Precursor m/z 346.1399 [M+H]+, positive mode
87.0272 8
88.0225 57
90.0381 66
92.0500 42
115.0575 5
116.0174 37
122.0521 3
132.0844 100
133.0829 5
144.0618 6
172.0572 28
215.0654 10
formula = C15H21F2N3O2S
fragments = 172.0572 C8H8F2NO+; 144.0618 C7H8F2N+; 132.0844 C6H14NS+; 115.0575 C6H11S+; 92.0500 C6H6N+; 90.0381 C3H8NS+; 88.0225 C3H6NS+; 87.0272 C4H7S+
groups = urea; thioether; pyridine
smiles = CC1CCN(C(=O)NCc2cccnc2OCC(F)F)CCS1
instrument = Bruker timsTOF Pro 2
collision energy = 40 eV
ccs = 174.8
